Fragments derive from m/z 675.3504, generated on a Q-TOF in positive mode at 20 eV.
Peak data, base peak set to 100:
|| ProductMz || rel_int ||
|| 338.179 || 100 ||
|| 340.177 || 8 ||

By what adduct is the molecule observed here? [2M+H]+
State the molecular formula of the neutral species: C18H27NO3S
Fragment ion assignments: 338.179 C18H28NO3S+
